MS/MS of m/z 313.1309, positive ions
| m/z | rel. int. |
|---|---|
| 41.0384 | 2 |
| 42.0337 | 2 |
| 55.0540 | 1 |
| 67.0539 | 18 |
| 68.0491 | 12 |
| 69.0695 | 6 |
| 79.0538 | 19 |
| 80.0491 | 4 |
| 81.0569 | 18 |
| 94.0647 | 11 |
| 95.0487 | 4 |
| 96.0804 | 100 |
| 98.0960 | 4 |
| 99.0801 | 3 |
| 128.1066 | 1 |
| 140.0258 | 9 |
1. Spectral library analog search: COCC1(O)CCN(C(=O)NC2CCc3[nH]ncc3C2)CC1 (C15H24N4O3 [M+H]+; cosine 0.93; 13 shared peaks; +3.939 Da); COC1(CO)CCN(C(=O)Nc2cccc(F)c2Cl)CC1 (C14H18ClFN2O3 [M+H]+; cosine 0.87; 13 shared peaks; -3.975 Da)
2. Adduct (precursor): [M+H]+
3. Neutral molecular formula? C15H21ClN2O3
4. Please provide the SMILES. N(C(=O)N1CCC(O)(COC)CC1)c1ccc(Cl)cc1C
5. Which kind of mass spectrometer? Orbitrap ID-X
6. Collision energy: NCE 60
